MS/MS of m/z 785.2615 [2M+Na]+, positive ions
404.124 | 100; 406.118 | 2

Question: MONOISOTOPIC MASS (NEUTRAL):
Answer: 381.1356
Question: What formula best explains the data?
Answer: C20H20ClN5O
Question: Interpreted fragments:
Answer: 404.124 C20H20ClN5NaO+
Question: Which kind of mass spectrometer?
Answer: Bruker timsTOF Pro 2
Question: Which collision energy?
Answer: 40 eV
Question: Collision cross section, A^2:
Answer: 277.6
